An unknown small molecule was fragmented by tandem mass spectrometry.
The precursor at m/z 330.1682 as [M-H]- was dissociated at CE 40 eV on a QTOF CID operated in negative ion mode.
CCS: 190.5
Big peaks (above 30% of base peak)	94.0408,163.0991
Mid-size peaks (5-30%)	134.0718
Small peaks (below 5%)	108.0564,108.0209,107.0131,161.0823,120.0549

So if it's [M-H]-, the molecule itself is 330.1682 + 1.0073 = 331.1755 Da.
Accurate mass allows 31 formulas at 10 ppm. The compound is C15H21N7O2 (-0.6 ppm, 9 rings plus double bonds).
Explained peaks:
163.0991 C8H11N4-, loss of C7H9N3O2
134.0718 C7H8N3-, loss of C8H12N4O2
108.0564 C5H6N3-, loss of C10H14N4O2
94.0408 C4H4N3-, loss of C11H16N4O2
Each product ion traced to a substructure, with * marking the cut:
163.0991 *N1CCN(c2ncccn2)CC1
Here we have N-[1-(2-methoxyethyl)-1H-pyrazol-4-yl]-4-(pyrimidin-2-yl)piperazine-1-carboxamide, C15H21N7O2, whose SMILES is n1(CCOC)cc(NC(=O)N2CCN(c3ncccn3)CC2)cn1.
